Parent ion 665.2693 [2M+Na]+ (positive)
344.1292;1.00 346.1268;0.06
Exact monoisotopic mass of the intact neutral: 321.1399
So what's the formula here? C17H23NO3S
Note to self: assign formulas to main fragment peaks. 344.1292 C17H23NNaO3S+
What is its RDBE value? 7
Instrument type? Bruker timsTOF Pro 2
Which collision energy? 20/40/60 eV combined
CCS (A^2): 240.8
